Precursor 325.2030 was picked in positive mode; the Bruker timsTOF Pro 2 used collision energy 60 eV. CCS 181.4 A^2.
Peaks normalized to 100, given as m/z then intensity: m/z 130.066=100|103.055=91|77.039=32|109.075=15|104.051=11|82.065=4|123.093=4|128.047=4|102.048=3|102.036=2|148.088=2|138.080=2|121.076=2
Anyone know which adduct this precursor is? [M+H]+
Best-fit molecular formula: C19H24N4O
Which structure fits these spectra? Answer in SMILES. Cc1cc(Cn2nc(C)c(C3COCCN3C)c2C)ccc1C#N
